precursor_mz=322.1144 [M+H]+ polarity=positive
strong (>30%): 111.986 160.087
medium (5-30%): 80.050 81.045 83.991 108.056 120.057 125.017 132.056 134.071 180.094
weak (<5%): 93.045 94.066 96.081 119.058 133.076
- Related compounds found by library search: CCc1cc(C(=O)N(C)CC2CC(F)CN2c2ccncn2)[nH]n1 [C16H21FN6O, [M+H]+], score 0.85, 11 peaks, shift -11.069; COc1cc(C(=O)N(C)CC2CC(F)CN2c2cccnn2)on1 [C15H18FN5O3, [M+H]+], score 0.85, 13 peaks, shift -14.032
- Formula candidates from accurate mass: C10H19ClF3N3O3 (+1.3 ppm), C12H21FN3O2PS (-1.5 ppm), C14H22ClFNO2P (+3.3 ppm), C14H16FN5OS (+3.6 ppm), C7H21Cl2N7O3 (-3.6 ppm); 51 CHNOPSFCl formulas within 10 ppm
- Provide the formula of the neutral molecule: C14H16FN5OS
- Note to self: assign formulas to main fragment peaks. 180.094 C9H11FN3+, 160.087 C9H10N3+, 134.071 C7H8N3+, 133.076 C8H9N2+, 132.056 C7H6N3+, 125.017 C5H5N2S+, 119.058 C7H7N2+, 111.986 C4H2NOS+
- Calculate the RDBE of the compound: 9
- What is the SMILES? CN(CC1CC(F)CN1c1cccnn1)C(=O)c1cscn1
- MS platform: Bruker timsTOF Pro 2
- CE: 60 eV
- CCS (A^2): 170.3
